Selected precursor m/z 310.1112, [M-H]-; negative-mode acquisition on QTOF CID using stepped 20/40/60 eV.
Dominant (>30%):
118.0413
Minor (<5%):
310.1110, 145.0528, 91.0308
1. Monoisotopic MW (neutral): 311.1182
2. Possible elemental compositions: C16H14FN5O (+0.8 ppm), C8H21N7O2S2 (-4.3 ppm), C13H20F3NO2S (+5.8 ppm), C12H22FNO5S (-5.8 ppm); 34 CHNOPSFCl formulas within 10 ppm
3. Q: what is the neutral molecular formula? C16H14FN5O
4. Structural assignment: c1(F)ccc(CCNC(=O)c2cccnc2-n2cncn2)cc1
